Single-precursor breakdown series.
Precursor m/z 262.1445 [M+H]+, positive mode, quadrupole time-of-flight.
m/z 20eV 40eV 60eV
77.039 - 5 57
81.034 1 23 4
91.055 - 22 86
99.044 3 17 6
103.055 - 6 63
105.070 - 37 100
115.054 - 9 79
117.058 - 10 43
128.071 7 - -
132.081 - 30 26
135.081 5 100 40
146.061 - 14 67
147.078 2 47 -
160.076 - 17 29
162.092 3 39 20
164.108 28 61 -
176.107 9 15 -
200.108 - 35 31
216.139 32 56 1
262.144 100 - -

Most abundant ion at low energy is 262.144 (C15H20NO3+); at high energy it is 105.070 (C8H9+).
Write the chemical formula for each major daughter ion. 216.139 C14H18NO+; 200.108 C13H14NO+; 176.107 C11H14NO+; 164.108 C10H14NO+; 162.092 C10H12NO+; 160.076 C10H10NO+; 146.061 C9H8NO+; 135.081 C9H11O+
So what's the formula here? C15H19NO3
Structural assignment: COc1cccc2c1CCN(C(C(=O)O)C1CC1)C2
